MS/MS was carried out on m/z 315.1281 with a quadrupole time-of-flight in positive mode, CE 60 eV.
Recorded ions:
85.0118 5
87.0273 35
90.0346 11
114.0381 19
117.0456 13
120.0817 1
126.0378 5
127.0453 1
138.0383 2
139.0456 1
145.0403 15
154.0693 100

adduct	[M+H]+
formula	C16H18N4OS
smiles	Cc1nc(C(C)(C)NC(=O)c2cccc3cn[nH]c23)sc1C
